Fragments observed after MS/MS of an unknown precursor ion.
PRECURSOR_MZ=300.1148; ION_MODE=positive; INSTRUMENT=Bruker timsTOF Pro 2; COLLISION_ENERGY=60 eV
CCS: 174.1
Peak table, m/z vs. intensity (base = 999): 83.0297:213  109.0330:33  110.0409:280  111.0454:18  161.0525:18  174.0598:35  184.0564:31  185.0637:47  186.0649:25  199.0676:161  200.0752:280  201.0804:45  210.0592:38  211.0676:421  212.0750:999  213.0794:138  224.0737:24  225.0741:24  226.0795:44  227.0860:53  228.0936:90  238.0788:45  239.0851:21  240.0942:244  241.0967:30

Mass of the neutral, [M+H]+ basis: 300.1148 - 1.0073 = 299.1075 Da
Mass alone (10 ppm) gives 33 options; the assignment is C16H14FN3O2, error +1.7 ppm, RDBE 11.
What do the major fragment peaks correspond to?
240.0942 C14H11FN3+, loss of C2H4O2
238.0788 C14H9FN3+, loss of C2H6O2
228.0936 C13H11FN3+, loss of C3H4O2
212.0750 C13H9FN2+, loss of C3H6NO2
211.0676 C13H8FN2+, loss of C3H7NO2
Fragmentation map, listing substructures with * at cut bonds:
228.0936 *Nc1ccc(-c2nc3cc(F)ccc3[nH]2)cc1
212.0750 *c1ccc(-c2nc3cc(F)ccc3[nH]2)cc1
211.0676 *c1ccc(-c2nc3cc(F)ccc3[nH]2)cc1
The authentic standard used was N-[4-(5-fluoro-1H-1,3-benzodiazol-2-yl)phenyl]-2-methoxyacetamide, C16H14FN3O2, SMILES O=C(COC)Nc1ccc(-c2nc3cc(F)ccc3[nH]2)cc1.
